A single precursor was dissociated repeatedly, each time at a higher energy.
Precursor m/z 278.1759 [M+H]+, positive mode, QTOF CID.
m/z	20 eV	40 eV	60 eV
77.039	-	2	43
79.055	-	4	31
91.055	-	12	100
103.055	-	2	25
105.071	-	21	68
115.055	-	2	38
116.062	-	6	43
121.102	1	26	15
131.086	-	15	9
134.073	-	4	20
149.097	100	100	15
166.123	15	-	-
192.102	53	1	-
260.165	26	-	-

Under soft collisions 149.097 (C10H13O+) leads; under hard collisions 91.055 (C7H7+) leads.
Formula	C16H23NO3
Smiles	Cc1cc(CCNC(=O)C2(O)CCCC2)cc(C)c1O
